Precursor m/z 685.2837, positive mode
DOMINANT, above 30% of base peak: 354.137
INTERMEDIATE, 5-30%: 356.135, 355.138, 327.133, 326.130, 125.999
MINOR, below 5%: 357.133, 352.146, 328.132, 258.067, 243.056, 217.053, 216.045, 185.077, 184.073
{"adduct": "[2M+Na]+", "formula": "C16H21N5OS", "rdbe": "9", "smiles": "CNC(=O)C(Cc1ccccc1)Sc1nnnn1C1CCCC1", "instrument": "Bruker timsTOF Pro 2", "collision_energy": "40 eV", "ccs": "260.0"}
